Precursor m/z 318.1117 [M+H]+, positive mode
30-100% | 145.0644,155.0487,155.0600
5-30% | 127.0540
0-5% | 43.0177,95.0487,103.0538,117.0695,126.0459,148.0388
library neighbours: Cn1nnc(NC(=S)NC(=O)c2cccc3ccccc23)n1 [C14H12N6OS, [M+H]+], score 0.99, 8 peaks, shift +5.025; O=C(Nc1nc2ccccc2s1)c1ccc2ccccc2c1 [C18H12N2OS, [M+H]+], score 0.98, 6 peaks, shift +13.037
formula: C20H15NO3
smiles: O=C(CC1(O)C(=O)Nc2ccccc21)c1ccc2ccccc2c1
instrument: Orbitrap ID-X
collision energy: NCE 60%
